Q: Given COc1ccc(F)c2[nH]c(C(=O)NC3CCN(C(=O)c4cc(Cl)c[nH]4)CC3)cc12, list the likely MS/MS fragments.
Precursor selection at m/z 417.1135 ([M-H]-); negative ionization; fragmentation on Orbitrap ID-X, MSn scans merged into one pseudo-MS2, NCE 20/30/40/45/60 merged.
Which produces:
strong (>30%): 149.028 275.107 290.131 [C15H17FN3O2-] 417.114 [C20H19ClFN4O3-]
medium (5-30%): 164.052 [C9H7FNO-]
